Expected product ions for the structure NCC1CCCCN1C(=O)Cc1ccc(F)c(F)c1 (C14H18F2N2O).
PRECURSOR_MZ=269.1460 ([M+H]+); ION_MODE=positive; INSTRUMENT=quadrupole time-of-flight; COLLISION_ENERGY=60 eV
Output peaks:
M/Z | I | ion
--- | --- | ---
77.0390 | 5 | C6H5+
79.0550 | 8 | 
81.0707 | 3 | C6H9+
98.0970 | 6 | C6H12N+
101.0202 | 14 | 
107.0298 | 9 | 
127.0359 | 100 | C7H5F2+
